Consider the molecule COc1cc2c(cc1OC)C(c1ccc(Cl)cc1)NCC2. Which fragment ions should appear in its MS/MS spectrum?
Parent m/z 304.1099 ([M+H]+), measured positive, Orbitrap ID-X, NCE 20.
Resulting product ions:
- Strong: 125.015; 287.084; 304.110
- Medium: 165.091; 179.094; 192.102; 275.084
- Weak: 140.026; 161.083; 252.115; 256.065
